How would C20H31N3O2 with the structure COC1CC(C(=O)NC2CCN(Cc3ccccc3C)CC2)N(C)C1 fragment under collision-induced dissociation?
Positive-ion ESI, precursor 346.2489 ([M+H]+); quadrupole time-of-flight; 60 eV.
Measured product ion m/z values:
[67.042, 0.07]
[77.039, 0.10]
[79.054, 0.10]
[82.065, 1.00]
[103.054, 0.08]
[105.070, 0.57]
[114.092, 0.17]
Collision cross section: 182.9
